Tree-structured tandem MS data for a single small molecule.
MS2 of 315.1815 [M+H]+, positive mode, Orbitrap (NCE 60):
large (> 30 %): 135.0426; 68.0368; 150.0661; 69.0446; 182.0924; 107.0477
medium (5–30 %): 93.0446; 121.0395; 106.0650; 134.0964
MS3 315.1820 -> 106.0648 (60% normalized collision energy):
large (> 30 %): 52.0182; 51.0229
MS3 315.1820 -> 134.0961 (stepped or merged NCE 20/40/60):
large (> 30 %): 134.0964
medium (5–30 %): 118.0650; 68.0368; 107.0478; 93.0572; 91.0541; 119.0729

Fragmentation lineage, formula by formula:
C17H23N4O2+ -(C8H11N3O2)-> C9H12N+
1. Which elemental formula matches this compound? C17H22N4O2
2. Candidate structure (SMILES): c1c(OC)nc(COC)nc1N1CC(C)(C)C1c1cccnc1
